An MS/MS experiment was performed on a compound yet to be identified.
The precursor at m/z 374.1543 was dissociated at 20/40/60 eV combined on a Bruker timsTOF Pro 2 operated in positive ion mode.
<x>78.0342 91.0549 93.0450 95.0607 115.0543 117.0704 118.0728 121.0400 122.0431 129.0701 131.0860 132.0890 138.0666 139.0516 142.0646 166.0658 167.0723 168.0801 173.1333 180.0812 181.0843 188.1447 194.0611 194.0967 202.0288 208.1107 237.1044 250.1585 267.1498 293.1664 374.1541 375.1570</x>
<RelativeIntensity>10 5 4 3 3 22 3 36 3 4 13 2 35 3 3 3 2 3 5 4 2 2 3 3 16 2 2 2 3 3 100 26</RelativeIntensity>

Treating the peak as [M+H]+ leaves a neutral of 374.1543 - 1.0073 = 373.1470 Da.
formula_candidates=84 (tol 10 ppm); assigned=C19H23N3O3S; error=+2.7 ppm; rdbe=10
Top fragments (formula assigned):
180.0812 C13H10N+, loss of C6H14N2O3S
173.1333 C13H17+, loss of C6H7N3O3S
131.0860 C10H11+, loss of C9H13N3O3S
121.0400 C6H5N2O+, loss of C13H19NO2S
117.0704 C9H9+, loss of C10H15N3O3S
91.0549 C7H7+, loss of C12H17N3O3S; benzyl/tropylium
78.0342 C5H4N+, loss of C14H20N2O3S
Compound: N-{7,7-dimethyl-6,7,8,9-tetrahydro-5H-benzo[7]annulen-5-yl}-2-sulfamoylpyridine-4-carboxamide. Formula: C19H23N3O3S. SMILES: CC1(C)CCc2ccccc2C(NC(=O)c2ccnc(S(N)(=O)=O)c2)C1.
